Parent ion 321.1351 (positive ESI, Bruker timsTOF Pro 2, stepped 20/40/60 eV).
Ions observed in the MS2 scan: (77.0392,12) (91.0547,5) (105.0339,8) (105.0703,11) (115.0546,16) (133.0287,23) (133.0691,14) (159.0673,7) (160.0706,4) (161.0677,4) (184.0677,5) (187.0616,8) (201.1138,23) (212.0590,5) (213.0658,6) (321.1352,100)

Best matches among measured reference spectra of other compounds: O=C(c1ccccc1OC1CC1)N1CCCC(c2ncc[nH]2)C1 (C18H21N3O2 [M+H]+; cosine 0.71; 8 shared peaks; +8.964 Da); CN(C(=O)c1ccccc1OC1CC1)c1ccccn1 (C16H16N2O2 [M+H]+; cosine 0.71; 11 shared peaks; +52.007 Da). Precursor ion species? [M+H]+. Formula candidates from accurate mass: C18H16N4O2 (+1.6 ppm), C7H19ClF2N8O2 (-2.9 ppm), C13H16F4N4O (+5.6 ppm), C10H21ClN8S (-6.3 ppm), C12H21ClN4O4 (+8.4 ppm); 54 CHNOPSFCl formulas within 10 ppm. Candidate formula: C18H16N4O2. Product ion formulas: 187.0616 C9H7N4O+; 133.0287 C8H5O2+; 115.0546 C9H7+; 105.0703 C8H9+; 77.0392 C6H5+. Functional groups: amide; benzene ring; pyridine; pyrazole. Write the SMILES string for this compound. O=C(Nc1cnccc1-n1cccn1)c1ccccc1OC1CC1. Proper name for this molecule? 2-cyclopropoxy-N-[4-(1H-pyrazol-1-yl)pyridin-3-yl]benzamide.
